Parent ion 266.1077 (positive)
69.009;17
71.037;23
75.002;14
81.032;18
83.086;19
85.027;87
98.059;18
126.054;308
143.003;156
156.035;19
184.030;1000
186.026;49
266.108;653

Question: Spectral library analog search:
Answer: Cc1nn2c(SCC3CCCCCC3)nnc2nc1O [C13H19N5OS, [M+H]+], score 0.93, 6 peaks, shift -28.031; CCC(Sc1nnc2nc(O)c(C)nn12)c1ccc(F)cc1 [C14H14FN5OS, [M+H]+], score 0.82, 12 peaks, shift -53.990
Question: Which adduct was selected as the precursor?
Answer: [M+H]+
Question: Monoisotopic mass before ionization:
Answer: 265.0997
Question: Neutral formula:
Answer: C11H15N5OS
Question: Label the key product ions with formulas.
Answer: 184.030 C5H6N5OS+
Question: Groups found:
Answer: thioether
Question: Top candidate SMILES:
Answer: c1(O)nc2nnc(SCC3CCCC3)n2nc1C
Question: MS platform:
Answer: Bruker timsTOF Pro 2
Question: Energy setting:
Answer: 20/40/60 eV combined
Question: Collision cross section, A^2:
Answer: 163.4
